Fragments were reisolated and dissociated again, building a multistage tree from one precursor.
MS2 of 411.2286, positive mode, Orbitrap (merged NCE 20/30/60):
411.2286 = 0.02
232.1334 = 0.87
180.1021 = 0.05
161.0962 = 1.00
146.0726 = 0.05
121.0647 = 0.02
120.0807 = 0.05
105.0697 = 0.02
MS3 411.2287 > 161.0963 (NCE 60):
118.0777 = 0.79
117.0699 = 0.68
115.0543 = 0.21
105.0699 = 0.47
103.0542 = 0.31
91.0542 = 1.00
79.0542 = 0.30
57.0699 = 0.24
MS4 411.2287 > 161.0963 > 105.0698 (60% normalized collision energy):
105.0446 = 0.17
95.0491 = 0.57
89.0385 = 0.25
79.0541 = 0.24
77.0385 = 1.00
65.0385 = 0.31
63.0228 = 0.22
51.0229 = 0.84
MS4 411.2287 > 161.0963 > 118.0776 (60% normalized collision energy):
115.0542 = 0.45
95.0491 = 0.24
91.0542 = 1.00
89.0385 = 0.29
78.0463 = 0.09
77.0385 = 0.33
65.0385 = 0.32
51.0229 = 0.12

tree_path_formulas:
C24H31N2O4+ -(C13H18N2O3)-> C11H13O+ -(C3H4O)-> C8H9+
C24H31N2O4+ -(C13H18N2O3)-> C11H13O+ -(C2H3O)-> C9H10+
1. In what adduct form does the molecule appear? [M+H]+
2. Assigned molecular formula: C24H30N2O4
3. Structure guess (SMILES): COC(=O)C(Cc1ccccc1)NC(=O)CCNC(=O)c1ccc(C(C)(C)C)cc1
